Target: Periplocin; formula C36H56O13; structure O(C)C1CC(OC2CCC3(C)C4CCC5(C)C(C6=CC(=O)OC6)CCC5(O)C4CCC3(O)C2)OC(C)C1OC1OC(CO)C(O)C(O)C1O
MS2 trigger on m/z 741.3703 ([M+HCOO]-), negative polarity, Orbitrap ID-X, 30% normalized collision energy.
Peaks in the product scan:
- MAJOR [> 30 %]: 71.0134 [C3H3O2-], 73.0291 [C3H5O2-], 101.0241 [C4H5O3-], 113.0240 [C5H5O3-], 161.0452 [C6H9O5-], 533.3105 [C30H45O8-]
- MODERATE [5–30 %]: 85.0292 [C4H5O2-], 389.2316 [C23H33O5-]
